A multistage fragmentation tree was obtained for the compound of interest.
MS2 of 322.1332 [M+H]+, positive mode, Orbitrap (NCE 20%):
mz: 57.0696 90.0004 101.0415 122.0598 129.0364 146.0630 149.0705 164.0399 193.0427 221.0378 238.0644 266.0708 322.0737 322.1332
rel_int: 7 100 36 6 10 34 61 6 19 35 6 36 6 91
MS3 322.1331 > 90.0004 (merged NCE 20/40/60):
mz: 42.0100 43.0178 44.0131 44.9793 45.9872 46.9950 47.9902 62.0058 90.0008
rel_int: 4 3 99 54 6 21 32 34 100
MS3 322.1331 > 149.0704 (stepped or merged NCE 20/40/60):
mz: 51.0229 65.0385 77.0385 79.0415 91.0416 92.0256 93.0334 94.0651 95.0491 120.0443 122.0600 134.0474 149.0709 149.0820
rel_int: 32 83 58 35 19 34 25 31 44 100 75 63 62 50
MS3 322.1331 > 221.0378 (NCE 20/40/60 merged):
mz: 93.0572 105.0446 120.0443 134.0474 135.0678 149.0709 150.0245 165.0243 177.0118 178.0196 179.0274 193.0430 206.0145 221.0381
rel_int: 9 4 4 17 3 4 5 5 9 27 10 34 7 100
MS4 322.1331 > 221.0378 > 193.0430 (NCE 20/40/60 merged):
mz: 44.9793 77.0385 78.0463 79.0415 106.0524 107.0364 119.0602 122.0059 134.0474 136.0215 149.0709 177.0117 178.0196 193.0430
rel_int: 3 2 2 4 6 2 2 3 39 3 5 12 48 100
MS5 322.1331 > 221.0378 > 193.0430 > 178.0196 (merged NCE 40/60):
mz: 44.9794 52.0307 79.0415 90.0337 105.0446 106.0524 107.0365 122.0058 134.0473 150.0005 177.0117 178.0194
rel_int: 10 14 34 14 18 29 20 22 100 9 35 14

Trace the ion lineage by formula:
C14H20N5O2S+ -(C12H16N4O)-> C2H4NOS+
{"formula": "C14H19N5O2S", "smiles": "COc1ccccc1-n1nnnc1SCC(=O)NC(C)(C)C"}
